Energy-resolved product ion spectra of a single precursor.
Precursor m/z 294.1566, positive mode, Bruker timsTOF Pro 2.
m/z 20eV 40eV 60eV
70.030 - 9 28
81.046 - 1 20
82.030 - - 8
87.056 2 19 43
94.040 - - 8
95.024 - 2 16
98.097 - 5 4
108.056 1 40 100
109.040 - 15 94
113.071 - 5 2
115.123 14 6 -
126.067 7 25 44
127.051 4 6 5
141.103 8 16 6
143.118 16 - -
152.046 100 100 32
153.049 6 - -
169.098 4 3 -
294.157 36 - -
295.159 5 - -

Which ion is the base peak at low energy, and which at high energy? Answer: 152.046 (C6H6N3O2+) and 108.056 (C5H6N3+), respectively.
{"adduct": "[M+H]+", "fragments": "152.046 C6H6N3O2+; 143.118 C7H15N2O+; 141.103 C7H13N2O+; 126.067 C5H8N3O+; 115.123 C6H15N2+; 109.040 C5H5N2O+; 108.056 C5H6N3+; 95.024 C4H3N2O+", "formula": "C13H19N5O3", "smiles": "COc1nccc(NC(=O)N2CCNC(=O)C2C(C)C)n1"}
